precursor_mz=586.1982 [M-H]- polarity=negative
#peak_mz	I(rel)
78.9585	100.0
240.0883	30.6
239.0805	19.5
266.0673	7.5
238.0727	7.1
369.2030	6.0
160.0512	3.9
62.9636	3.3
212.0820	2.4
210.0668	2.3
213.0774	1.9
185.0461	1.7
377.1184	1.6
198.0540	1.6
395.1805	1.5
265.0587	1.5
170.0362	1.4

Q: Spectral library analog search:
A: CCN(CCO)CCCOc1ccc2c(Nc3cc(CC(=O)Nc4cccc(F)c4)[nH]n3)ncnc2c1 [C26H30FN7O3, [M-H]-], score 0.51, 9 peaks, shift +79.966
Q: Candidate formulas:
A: C26H31FN7O6P (-0.5 ppm), C17H37ClF3N9O4S2 (+0.7 ppm), C16H36ClF2N9O8S (-1.6 ppm), C30H29F4N3O5 (+1.9 ppm); 301 CHNOPSFCl formulas within 5 ppm
Q: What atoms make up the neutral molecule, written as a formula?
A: C26H31FN7O6P
Q: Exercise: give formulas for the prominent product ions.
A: 160.0512 C8H6N3O-; 78.9585 O3P-; 62.9636 O2P-
Q: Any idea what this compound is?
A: Barasertib
Q: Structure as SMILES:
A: CCN(CCCOc1ccc2c(Nc3cc(CC(=O)Nc4cccc(F)c4)[nH]n3)ncnc2c1)CCOP(=O)(O)O
Q: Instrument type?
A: Orbitrap ID-X
Q: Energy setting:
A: NCE 60
